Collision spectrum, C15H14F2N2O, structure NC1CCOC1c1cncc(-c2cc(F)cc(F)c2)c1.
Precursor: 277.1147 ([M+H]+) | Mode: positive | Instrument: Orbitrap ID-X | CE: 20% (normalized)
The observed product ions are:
277.1145   999 C15H15F2N2O+, 247.1039   187 C14H13F2N2+, 260.0877   129 C15H12F2NO+, 259.1037   120 C15H13F2N2+, 232.0931   51 C14H12F2N+, 242.0775   32 C15H10F2N+, 204.0616   23 C12H8F2N+
